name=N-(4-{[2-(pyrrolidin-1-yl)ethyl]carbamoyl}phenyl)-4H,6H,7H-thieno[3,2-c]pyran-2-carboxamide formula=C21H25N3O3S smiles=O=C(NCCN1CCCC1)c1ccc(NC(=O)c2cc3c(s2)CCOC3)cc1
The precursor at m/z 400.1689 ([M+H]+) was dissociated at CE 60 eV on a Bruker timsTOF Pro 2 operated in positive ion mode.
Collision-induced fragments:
mz 109.011 intens 9
mz 121.029 intens 30
mz 137.007 intens 79
mz 146.025 intens 5
mz 163.087 intens 5
mz 164.072 intens 13
mz 167.017 intens 100
mz 189.067 intens 8
mz 218.051 intens 5
mz 228.049 intens 4
mz 256.044 intens 17
mz 265.097 intens 7
mz 266.105 intens 6
mz 271.091 intens 7
mz 299.086 intens 38
mz 329.096 intens 5
Collision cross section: 213.4
